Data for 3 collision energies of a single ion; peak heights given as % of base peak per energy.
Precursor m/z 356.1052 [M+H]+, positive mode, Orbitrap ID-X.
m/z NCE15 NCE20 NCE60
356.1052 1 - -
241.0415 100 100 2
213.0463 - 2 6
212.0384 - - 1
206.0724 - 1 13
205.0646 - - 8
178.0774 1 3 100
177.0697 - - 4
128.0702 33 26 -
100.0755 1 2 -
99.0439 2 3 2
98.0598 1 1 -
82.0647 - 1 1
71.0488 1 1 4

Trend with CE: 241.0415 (C15H10ClO+) dominant early, 178.0774 (C14H10+) dominant late.
{"fragments": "241.0415 C15H10ClO+; 206.0724 C12H13ClN+; 178.0774 C14H10+; 128.0702 C6H10NO2+", "formula": "C20H18ClNO3", "smiles": "O=C(NCc1oc2ccc(Cl)cc2c1-c1ccccc1)C1CCOC1"}
